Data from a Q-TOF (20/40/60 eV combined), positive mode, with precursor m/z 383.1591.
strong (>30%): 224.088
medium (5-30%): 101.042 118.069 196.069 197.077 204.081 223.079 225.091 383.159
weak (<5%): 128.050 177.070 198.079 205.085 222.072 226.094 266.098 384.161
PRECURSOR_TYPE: [M+H]+. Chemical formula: C22H23FN2OS. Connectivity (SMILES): O=C(CCc1c(-c2ccccc2)[nH]c2ccc(F)cc12)NC1CCSCC1.
